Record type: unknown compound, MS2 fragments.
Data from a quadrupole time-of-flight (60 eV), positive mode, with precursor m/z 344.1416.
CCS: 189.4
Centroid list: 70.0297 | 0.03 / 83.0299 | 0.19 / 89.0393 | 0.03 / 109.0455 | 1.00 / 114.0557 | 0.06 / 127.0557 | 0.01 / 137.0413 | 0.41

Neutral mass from [M+H]+: 344.1416 - 1.0073 = 343.1343 Da.
Mass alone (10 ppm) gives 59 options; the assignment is C18H18FN3O3, error +3.2 ppm, RDBE 11.
Working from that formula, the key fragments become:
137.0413 C8H6FO+, loss of C10H13N3O2
114.0557 C5H8NO2+, loss of C13H11FN2O
109.0455 C7H6F+, loss of C11H13N3O3; fluorobenzyl
70.0297 C3H4NO+, loss of C15H15FN2O2
Substructures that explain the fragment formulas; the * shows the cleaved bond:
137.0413 *C(=O)c1ccc(C)c(F)c1
114.0557 *C(=O)N1CCOCC1
109.0455 *c1ccc(C)c(F)c1
Candidate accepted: Cc1ccc(C(=O)Nc2ccc(C(=O)N3CCOCC3)cn2)cc1F, C18H18FN3O3.
